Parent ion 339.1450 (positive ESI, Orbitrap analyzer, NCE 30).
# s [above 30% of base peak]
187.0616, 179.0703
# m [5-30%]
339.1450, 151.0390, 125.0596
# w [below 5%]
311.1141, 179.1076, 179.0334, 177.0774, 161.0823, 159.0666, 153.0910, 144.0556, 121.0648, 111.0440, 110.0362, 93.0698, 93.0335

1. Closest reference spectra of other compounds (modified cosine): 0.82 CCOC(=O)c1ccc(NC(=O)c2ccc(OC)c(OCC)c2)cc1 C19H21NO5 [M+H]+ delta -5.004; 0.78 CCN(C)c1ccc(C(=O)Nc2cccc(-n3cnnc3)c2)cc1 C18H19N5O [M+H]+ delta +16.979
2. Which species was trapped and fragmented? [M+H]+
3. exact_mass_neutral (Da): 338.1379
4. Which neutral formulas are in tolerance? C18H18N4O3 (-0.5 ppm), C18H26O2S2 (+0.9 ppm), C12H24Cl2N6O (-3.4 ppm); 27 CHNOPSFCl formulas within 5 ppm
5. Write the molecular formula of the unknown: C18H18N4O3
6. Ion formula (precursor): C18H19N4O3+
7. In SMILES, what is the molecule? CCOc1ccc(C(=O)Nc2cccc(-c3ncn[nH]3)c2)cc1OC
